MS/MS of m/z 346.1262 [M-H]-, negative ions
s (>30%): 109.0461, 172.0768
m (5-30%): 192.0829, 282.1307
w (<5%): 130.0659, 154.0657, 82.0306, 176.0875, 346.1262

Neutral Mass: 347.1333
Formula: C19H19F2NO3
Groups: carboxylic acid, alcohol, tertiary amine, benzene ring, pyrrolidine, aryl fluoride
Smiles: C(C(=O)O)(c1ccccc1F)N1CCC(O)(Cc2ccc(F)cc2)C1
Instrument: Bruker timsTOF Pro 2
Collision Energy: 20 eV
Ccs: 262.9
